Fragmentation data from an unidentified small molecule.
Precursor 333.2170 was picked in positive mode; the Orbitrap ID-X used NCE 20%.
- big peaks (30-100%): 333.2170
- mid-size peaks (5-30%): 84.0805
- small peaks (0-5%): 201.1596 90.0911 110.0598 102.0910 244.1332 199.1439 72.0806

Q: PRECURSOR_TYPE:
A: [M+H]+
Q: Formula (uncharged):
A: C19H28N2O3
Q: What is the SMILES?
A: CN(CCCO)C1CCN(C(=O)C2(O)Cc3ccccc3C2)CC1
